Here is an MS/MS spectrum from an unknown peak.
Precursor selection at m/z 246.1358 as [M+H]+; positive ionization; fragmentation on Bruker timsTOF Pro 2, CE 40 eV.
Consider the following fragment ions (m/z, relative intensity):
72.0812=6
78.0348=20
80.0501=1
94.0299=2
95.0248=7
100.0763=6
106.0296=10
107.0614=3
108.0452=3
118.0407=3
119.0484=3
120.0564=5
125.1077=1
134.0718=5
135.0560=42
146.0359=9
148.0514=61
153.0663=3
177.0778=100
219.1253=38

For [M+H]+ the neutral molecule weighs 246.1358 - 1.0073 = 245.1285.
Considering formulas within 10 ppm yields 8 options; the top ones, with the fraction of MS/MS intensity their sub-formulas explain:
C9H16FN5O2 -1.1 ppm, 28%
C12H15N5O +3.5 ppm, 100%
C12H23NS2 +5.4 ppm, 45%
C7H15F4N5 +8.8 ppm, 67%
C11H19NO5 +9.0 ppm, 46%
C12H15N5O explains m/z 135.0560 as C7H7N2O+, a fragment for which C7H15F4N5 has no subformula.
Best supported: C12H15N5O, mass error +3.5 ppm, RDBE 8.
Can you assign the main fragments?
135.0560 C7H7N2O+, loss of C5H9N3
107.0614 C6H7N2+, loss of C6H9N3O
106.0296 C6H4NO+, loss of C6H12N4
100.0763 C5H10NO+, loss of C7H6N4
78.0348 C5H4N+, loss of C7H12N4O
72.0812 C4H10N+, loss of C8H6N4O
Here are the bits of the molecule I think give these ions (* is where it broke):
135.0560 *c1ccc(C(=O)N(*)C)cn1
106.0296 *C(=O)c1ccc(*)nc1
100.0763 *C(=O)N(C)C(C)C
78.0348 *c1ccc(*)nc1
Compound: CC(C)N(C)C(=O)c1ccc(-n2cncn2)nc1; Formula: C12H15N5O
